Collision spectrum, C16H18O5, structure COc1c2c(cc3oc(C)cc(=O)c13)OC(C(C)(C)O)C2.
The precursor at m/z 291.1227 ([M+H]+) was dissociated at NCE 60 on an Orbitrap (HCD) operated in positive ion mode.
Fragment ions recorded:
59.0490=225 C3H7O+ / 151.0389=79 / 161.0596=78 C10H9O2+ / 189.0546=101 C11H9O3+ / 191.0702=135 C11H11O3+ / 201.0546=121 C12H9O3+ / 204.0417=83 C11H8O4+ / 205.0496=430 C11H9O4+ / 217.0497=362 C12H9O4+ / 218.0575=91 C12H10O4+ /
219.0654=755 C12H11O4+ / 243.0654=1000 C14H11O4+
